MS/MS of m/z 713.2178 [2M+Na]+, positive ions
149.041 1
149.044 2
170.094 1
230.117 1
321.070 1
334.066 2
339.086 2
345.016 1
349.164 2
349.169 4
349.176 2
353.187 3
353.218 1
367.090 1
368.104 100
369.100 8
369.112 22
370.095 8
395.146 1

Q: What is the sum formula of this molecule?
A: C17H19N3O3S
Q: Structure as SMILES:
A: Cc1noc(C2CC(O)CN2C(=O)C2SCCc3ccccc32)n1
Q: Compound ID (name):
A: (3R,5R)-1-(3,4-dihydro-1H-2-benzothiopyran-1-carbonyl)-5-(3-methyl-1,2,4-oxadiazol-5-yl)pyrrolidin-3-ol
Q: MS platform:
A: Bruker timsTOF Pro 2
Q: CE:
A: 60 eV
Q: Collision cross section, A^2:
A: 247.0
